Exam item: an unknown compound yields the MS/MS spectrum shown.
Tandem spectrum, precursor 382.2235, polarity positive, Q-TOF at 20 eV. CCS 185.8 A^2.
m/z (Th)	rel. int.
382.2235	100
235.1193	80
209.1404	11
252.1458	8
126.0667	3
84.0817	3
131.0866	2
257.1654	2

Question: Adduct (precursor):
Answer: [M+H]+
Question: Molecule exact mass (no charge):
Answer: 381.2165
Question: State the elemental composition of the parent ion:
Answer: C21H28N5O2+
Question: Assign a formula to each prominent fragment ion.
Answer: 252.1458 C11H18N5O2+, 235.1193 C11H15N4O2+, 209.1404 C10H17N4O+
Question: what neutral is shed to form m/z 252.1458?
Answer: C10H10
Question: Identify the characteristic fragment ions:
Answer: 84.0817 = tetrahydropyridinium (piperidine type)
Question: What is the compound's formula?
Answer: C21H27N5O2
Question: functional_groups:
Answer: methoxy, urea, benzene ring, piperidine, pyrimidine
Question: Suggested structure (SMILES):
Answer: COc1ccnc(NC2CCN(C(=O)NCC3(c4ccccc4)CC3)CC2)n1
